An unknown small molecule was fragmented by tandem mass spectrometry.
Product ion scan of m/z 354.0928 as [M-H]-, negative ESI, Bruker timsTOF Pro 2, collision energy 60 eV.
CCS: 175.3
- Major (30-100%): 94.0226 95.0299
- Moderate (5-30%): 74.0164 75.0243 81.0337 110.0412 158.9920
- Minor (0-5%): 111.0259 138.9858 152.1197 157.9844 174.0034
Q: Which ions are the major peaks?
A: 158.9920 C6H4FO2S-; 95.0299 C6H4F-; 94.0226 C6H3F-; 75.0243 C6H3-
Q: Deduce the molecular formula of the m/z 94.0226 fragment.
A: C6H3F-
Q: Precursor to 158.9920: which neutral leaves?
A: C9H13N3O2
Q: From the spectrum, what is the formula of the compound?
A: C15H18FN3O4S
Q: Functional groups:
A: carboxylic acid, sulfonamide, benzene ring, pyrazole, aryl fluoride
Q: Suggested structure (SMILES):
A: CC(C)CCn1ccc(NS(=O)(=O)c2ccc(C(=O)O)c(F)c2)n1
